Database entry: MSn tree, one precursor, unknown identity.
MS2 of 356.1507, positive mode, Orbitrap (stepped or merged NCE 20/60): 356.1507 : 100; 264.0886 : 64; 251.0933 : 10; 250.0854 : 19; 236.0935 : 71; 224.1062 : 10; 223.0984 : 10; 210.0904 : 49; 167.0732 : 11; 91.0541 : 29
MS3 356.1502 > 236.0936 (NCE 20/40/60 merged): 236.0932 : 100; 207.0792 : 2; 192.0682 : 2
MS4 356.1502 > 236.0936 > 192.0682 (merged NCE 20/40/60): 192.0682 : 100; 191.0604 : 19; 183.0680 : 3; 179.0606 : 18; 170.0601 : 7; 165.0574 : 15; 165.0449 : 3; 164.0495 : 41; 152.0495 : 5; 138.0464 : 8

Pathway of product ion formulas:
C21H18N5O+ -(C8H8O)-> C13H10N5+ -(H2N3)-> C13H8N2+
{"adduct": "[M+H]+", "formula": "C21H17N5O", "smiles": "O=C1Nc2cc3[nH]nc(-c4ccncc4)c3cc2CN1Cc1ccccc1"}
